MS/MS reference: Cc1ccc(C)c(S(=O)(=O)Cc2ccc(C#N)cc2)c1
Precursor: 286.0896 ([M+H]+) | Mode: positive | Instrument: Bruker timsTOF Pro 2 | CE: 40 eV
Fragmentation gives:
116.0504:999 91.0550:211 89.0396:154 125.0430:78 151.0223:74
Ion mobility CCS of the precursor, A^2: 167.6
